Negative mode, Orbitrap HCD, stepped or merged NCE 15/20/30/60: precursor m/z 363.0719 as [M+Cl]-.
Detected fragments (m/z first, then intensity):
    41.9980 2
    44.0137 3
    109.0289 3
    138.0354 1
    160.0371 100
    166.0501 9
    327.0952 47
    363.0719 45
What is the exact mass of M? 328.1035. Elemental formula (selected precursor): C15H15ClF3N2O3-. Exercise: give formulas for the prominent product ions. 327.0952 C15H14F3N2O3-; 166.0501 C8H8NO3-; 160.0371 C7H5F3N-. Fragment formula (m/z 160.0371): C7H5F3N-. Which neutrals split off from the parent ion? ClH (hydrogen chloride) to 327.0952. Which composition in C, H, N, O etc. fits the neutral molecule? C15H15F3N2O3. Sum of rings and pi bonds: 8. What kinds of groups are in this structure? alcohol, urea, benzene ring, furan, trifluoromethyl. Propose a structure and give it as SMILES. O=C(NCCC(O)c1ccco1)Nc1ccc(C(F)(F)F)cc1.
